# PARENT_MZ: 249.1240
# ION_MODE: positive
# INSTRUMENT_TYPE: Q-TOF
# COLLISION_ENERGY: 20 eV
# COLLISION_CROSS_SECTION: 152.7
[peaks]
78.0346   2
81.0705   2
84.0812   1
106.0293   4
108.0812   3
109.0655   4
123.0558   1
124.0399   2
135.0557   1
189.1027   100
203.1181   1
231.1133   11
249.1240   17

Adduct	[M+H]+
Formula	C13H16N2O3
Fragments	231.1133 C13H15N2O2+; 189.1027 C11H13N2O+; 109.0655 C7H9O+; 108.0812 C7H10N+; 106.0293 C6H4NO+
Groups	carboxylic acid; amide; pyridine; piperidine
Smiles	O=C(O)CC1CCCCN1C(=O)c1ccccn1
